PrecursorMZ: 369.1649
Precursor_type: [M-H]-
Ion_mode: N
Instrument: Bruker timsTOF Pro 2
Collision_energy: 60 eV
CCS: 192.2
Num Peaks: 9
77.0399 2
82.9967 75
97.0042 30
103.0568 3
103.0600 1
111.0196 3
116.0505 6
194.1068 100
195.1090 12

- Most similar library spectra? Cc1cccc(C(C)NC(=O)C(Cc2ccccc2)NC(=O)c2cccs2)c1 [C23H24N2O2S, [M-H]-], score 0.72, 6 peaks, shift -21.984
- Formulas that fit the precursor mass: C21H26N2O2S (+1.8 ppm), C21H23FN2O3 (+7.8 ppm), C17H22N8S (+9.1 ppm); 77 CHNOPSFCl formulas within 10 ppm
- Chemical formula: C21H26N2O2S
- What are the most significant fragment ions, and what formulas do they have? 194.1068 C10H14N2O2-; 116.0505 C8H6N-; 82.9967 C4H3S-
- Degree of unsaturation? 10
- Assigned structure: O=C(NC(Cc1ccccc1)C(=O)NCC1CCCCC1)c1cccs1
